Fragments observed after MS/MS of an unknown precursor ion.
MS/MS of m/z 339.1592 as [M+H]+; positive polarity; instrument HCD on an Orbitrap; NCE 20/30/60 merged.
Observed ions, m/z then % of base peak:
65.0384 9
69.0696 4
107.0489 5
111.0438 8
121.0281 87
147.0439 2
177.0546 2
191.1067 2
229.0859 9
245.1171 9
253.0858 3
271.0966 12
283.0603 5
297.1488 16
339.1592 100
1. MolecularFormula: C21H22O4
2. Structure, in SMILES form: C=CC(C)(C)c1cc(C=CC(=O)c2ccc(OC)cc2)c(O)cc1O
